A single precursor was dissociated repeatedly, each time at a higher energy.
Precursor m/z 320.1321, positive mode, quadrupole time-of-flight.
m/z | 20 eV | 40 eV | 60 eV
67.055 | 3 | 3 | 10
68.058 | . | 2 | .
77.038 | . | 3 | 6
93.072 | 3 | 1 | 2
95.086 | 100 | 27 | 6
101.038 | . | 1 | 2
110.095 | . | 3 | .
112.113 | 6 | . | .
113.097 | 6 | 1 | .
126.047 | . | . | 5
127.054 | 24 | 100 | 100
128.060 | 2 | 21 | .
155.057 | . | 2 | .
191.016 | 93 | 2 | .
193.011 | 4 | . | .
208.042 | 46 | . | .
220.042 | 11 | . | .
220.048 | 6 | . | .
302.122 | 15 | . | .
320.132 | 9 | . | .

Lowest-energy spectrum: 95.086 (C7H11+) on top. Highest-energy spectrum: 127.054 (C10H7+) on top.
How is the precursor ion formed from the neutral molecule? [M+H]+
Interpreted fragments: 302.122 C17H20NO2S+, 220.042 C11H10NO2S+, 208.042 C10H10NO2S+, 191.016 C10H7O2S+, 127.054 C10H7+, 95.086 C7H11+, 67.055 C5H7+
Determine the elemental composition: C17H21NO3S
SMILES: O=S(=O)(NCC1CCCC(O)C1)c1ccc2ccccc2c1
